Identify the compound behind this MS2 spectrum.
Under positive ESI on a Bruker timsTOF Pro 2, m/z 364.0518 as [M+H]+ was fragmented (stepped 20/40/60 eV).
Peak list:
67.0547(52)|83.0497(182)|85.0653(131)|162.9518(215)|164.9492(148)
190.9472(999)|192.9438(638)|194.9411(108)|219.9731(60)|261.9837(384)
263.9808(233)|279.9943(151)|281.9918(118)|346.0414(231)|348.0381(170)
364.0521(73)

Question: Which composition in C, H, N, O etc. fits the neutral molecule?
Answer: C15H16Cl2FNO4
Question: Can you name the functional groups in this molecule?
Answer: carboxylic acid, amide, benzene ring, aryl fluoride, aryl chloride
Question: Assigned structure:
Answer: c1c(F)c(Cl)cc(Cl)c1C(=O)N(CCC(=O)O)C1CCOCC1
Question: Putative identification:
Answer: 3-[1-(2,4-dichloro-5-fluorophenyl)-N-(oxan-4-yl)formamido]propanoic acid
